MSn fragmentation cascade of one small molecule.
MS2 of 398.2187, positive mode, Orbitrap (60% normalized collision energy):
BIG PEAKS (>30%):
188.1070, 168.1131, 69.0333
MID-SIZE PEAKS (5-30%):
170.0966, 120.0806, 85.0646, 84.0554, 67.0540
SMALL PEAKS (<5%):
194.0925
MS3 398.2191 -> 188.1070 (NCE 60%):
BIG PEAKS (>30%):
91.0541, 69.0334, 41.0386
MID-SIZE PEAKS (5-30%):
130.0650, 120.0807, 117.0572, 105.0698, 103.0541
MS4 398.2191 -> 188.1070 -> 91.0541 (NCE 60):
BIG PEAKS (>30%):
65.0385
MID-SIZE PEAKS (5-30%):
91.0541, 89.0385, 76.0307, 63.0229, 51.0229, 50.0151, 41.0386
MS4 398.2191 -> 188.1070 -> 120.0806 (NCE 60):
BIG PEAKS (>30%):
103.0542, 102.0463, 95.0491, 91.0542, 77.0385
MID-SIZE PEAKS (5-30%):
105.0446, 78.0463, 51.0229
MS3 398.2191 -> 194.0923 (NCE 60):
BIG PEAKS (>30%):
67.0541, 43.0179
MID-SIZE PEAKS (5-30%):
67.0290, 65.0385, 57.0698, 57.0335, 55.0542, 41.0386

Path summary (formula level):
C21H28N5O3+ -(C9H14N4O2)-> C12H14NO+ -(C5H7NO)-> C7H7+
C21H28N5O3+ -(C9H14N4O2)-> C12H14NO+ -(C4H4O)-> C8H10N+
C21H28N5O3+ -(C12H16N2O)-> C9H12N3O2+
Q: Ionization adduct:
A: [M+H]+
Q: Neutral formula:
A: C21H27N5O3
Q: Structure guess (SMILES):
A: O=C(Nc1cnn(CC2CCCO2)c1)NC(CN1CCCC1=O)c1ccccc1
